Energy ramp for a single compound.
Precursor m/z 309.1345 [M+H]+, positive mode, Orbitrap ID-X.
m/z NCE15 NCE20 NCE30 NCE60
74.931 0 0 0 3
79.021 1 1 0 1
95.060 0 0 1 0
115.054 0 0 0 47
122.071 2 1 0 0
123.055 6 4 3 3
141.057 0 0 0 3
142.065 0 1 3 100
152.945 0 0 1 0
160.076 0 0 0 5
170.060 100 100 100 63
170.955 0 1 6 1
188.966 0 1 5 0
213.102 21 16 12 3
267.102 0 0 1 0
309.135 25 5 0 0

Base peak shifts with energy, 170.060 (C11H8NO+) first, then 142.065 (C10H8N+) at the top of the ramp.
1. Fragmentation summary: 213.102 C13H13N2O+, 170.060 C11H8NO+, 142.065 C10H8N+
2. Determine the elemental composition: C17H16N4O2
3. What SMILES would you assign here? O=C(NCCn1ncccc1=O)c1ccc(-n2cccc2)cc1
